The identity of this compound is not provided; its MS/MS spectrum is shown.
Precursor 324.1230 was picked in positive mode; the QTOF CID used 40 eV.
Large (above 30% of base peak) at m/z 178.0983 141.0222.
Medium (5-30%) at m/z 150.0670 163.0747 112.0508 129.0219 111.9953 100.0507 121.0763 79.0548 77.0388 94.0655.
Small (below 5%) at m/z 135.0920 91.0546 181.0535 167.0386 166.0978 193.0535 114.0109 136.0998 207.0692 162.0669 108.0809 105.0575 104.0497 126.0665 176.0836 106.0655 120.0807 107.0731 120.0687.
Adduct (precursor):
[M+H]+
Suggest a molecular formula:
C14H18ClN5O2
Inferred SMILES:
Cn1c(C2CC(O)C(CNc3ccc(Cl)cn3)C2)n[nH]c1=O
